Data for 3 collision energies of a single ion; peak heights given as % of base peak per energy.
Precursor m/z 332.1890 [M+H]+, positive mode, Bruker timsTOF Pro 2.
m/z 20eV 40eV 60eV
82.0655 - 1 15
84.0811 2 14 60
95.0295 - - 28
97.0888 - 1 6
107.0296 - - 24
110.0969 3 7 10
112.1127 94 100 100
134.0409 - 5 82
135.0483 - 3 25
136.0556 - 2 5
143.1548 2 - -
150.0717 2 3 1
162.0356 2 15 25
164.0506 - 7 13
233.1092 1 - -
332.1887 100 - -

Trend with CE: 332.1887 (C17H23FN5O+) dominant early, 112.1127 (C7H14N+) dominant late.
- Fragment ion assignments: 112.1127 C7H14N+; 95.0295 C6H4F+; 84.0811 C5H10N+; 82.0655 C5H8N+
- Formula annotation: C17H22FN5O
- What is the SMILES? CCN1CCC(N(C)C(=O)c2cn(-c3ccc(F)cc3)nn2)CC1
